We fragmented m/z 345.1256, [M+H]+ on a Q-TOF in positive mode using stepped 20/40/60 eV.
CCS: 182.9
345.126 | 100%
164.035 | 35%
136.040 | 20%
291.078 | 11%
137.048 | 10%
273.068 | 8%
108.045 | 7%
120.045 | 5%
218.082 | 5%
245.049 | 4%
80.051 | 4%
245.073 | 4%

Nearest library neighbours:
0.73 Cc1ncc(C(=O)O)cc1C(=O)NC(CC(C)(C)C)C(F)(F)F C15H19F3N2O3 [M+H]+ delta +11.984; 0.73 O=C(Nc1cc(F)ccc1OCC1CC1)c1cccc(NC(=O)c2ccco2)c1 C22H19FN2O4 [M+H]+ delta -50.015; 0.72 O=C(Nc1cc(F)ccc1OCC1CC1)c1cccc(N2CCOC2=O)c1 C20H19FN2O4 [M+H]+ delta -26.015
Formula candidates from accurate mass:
C14H24F3O2PS (-1.0 ppm), C18H17FN2O4 (+3.2 ppm), C18H17F5O (-4.7 ppm); 82 CHNOPSFCl formulas within 10 ppm
Best-fit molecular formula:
C18H17FN2O4
Major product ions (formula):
291.078 C14H12FN2O4+, 273.068 C14H10FN2O3+, 245.073 C13H10FN2O2+, 137.048 C7H7NO2+
Rings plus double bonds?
11
Propose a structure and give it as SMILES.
Cc1ncc(C(=O)O)cc1C(=O)Nc1cc(F)ccc1OCC1CC1
